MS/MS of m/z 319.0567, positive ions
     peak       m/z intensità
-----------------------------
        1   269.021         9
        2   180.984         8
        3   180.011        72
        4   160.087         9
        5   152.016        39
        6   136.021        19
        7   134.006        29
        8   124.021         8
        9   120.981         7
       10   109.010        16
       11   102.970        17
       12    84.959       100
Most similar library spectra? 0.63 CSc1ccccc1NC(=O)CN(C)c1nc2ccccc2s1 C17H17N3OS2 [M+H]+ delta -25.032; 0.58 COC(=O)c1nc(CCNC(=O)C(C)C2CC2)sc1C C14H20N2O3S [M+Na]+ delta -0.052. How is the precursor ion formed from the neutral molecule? [M+H]+. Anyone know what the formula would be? C15H14N2O2S2. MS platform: Orbitrap ID-X. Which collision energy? 60% (normalized).
